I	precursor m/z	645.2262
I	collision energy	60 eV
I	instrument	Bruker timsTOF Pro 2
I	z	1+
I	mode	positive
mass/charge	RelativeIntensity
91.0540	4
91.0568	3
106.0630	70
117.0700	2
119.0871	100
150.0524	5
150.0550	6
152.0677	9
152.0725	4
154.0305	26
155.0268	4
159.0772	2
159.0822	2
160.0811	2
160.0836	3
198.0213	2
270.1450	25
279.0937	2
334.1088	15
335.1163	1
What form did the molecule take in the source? [2M+Na]+. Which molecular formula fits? C15H21NO4S. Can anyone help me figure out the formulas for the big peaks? 334.1088 C15H21NNaO4S+, 154.0305 C5H9NNaOS+, 152.0677 C6H11NNaO2+, 119.0871 C9H11+, 106.0630 C5H9NNa+. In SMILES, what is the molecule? CCc1ccc(CS(=O)(=O)N2CCCCC2C(=O)O)cc1. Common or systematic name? (2S)-1-[(4-ethylphenyl)methanesulfonyl]piperidine-2-carboxylic acid.
